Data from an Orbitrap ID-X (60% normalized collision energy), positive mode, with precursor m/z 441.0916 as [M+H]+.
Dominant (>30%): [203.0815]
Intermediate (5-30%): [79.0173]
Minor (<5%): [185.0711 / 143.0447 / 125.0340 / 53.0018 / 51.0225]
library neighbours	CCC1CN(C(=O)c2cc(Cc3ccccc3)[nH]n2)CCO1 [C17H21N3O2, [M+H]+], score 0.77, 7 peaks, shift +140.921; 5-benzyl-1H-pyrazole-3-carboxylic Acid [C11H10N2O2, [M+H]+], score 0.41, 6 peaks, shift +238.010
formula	C21H21BrN4O2
smiles	Cc1cc(Br)ccc1NC(=O)CN(C)C(=O)c1cc(Cc2ccccc2)[nH]n1
name	2-[1-(3-benzyl-1H-pyrazol-5-yl)-N-methylformamido]-N-(4-bromo-2-methylphenyl)acetamide
